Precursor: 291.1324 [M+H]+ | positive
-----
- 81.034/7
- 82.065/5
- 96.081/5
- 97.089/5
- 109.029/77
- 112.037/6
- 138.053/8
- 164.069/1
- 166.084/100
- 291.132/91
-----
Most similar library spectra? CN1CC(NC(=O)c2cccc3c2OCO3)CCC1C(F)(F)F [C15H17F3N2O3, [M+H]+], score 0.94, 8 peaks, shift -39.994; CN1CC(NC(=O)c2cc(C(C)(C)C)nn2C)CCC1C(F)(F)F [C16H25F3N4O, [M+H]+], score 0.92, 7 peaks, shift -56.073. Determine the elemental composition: C13H17F3N2O2. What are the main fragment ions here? 166.084 C7H11F3N+, 138.053 C5H7F3N+, 112.037 C3H5F3N+, 109.029 C6H5O2+, 97.089 C6H11N+, 96.081 C6H10N+, 82.065 C5H8N+, 81.034 C5H5O+. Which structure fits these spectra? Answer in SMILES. C1(NC(=O)c2coc(C)c2)CCC(C(F)(F)F)N(C)C1. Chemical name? 5-methyl-N-[1-methyl-6-(trifluoromethyl)piperidin-3-yl]furan-3-carboxamide. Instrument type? Bruker timsTOF Pro 2. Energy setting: 20/40/60 eV combined. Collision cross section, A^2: 159.1.
